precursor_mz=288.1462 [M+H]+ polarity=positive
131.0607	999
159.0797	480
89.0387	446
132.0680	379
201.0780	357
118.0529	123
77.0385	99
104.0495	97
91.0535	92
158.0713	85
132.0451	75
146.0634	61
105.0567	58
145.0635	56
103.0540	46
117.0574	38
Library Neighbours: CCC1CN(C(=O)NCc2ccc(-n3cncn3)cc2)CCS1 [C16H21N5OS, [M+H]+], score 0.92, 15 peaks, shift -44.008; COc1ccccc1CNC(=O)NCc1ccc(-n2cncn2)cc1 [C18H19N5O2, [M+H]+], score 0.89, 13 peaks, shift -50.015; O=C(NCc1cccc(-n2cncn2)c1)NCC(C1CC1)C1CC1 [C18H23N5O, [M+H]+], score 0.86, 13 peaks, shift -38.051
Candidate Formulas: C8H23Cl2N7 (-1.0 ppm), C14H17N5O2 (+2.4 ppm), C11H21ClF3N3 (+4.6 ppm), C9H18ClN9 (+5.4 ppm), C8H19F2N5O4 (-5.5 ppm); 18 CHNOPSFCl formulas within 10 ppm
Formula: C14H17N5O2
Fragments: 132.0680 C8H8N2+; 131.0607 C8H7N2+; 89.0387 C7H5+
Smiles: O=C(NCc1ccc(-n2cncn2)cc1)N1CCOCC1
Instrument: Bruker timsTOF Pro 2
Collision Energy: 60 eV
Ccs: 180.7
